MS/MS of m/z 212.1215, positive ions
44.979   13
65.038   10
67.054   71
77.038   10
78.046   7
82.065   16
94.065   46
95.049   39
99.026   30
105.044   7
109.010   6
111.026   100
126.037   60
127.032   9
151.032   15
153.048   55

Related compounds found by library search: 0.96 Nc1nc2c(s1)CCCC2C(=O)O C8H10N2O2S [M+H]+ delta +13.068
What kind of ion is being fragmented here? [M+H]+
Which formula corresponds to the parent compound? C10H17N3S
Which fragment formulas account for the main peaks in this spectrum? 153.048 C7H9N2S+; 126.037 C6H8NS+; 67.054 C5H7+
Which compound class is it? Organonitrogen compounds / Amines
Putative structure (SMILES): CCCNC1CCc2nc(N)sc2C1
Instrument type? Orbitrap ID-X
Energy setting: NCE 60
